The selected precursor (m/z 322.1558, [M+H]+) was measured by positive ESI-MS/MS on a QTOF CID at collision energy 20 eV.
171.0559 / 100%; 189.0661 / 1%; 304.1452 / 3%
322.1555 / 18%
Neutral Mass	321.1477
Formula	C19H19N3O2
Precursor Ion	C19H20N3O2+
Fragments	171.0559 C10H7N2O+
Smiles	COc1cc(C)c(NC(=O)c2ccn(-c3ccccc3)n2)cc1C
